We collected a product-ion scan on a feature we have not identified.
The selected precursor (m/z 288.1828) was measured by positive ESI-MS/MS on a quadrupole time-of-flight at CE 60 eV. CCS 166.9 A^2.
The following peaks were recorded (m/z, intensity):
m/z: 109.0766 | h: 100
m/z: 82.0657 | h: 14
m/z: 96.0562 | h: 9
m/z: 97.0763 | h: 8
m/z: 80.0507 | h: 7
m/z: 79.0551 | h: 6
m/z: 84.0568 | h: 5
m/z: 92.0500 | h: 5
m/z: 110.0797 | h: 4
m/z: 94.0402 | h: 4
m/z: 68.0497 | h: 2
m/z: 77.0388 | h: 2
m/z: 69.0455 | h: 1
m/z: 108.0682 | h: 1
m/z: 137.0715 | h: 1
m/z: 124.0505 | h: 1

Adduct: [M+H]+. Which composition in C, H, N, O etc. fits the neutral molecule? C15H21N5O. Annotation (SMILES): Cc1cc(C)n(CC(=O)Nc2ccnn2C2CCCC2)n1. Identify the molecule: N-(1-cyclopentyl-1H-pyrazol-5-yl)-2-(3,5-dimethyl-1H-pyrazol-1-yl)acetamide.
